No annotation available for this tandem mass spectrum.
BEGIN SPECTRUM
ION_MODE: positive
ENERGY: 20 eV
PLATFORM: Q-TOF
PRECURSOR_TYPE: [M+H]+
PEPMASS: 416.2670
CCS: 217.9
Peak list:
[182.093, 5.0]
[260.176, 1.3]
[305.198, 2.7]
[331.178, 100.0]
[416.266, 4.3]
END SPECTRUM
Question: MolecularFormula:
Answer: C22H33N5O3
Question: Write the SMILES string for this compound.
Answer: Cc1cccc(NC(=O)CN2CCN(CC(=O)NC(=O)NC3CCCC3)CC2)c1C
Question: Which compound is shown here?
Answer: 2-(4-{2-[(cyclopentylcarbamoyl)amino]-2-oxoethyl}piperazin-1-yl)-N-(2,3-dimethylphenyl)acetamide
